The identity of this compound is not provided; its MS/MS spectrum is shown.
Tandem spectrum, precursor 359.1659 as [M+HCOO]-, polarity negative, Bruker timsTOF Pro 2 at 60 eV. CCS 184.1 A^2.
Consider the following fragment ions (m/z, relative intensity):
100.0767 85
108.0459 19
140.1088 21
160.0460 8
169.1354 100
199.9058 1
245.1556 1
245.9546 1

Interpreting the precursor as [M+HCOO]- gives M = 359.1659 - 44.9982, i.e. 314.1677 Da.
Taking C15H26N2O3S from the 33 candidates at 10 ppm (+4.1 ppm error, RDBE 4).
My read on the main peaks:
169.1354 C9H17N2O-, loss of C7H10O4S
160.0460 C6H10NO2S-, loss of C10H17NO3
140.1088 C8H14NO-, loss of C8H13NO4S
108.0459 C6H6NO-, loss of C10H21NO4S
100.0767 C5H10NO-, loss of C11H17NO4S
Explained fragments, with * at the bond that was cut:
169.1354 *N1CCCC(C(=O)NCCC)C1
160.0460 *N(*)C(=O)C1(O)CCSCC1
100.0767 *C(*)C(=O)NCCC
Identified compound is 1-(4-hydroxythiane-4-carbonyl)-N-propylpiperidine-3-carboxamide; C15H26N2O3S; N(CCC)C(=O)C1CCCN(C(=O)C2(O)CCSCC2)C1
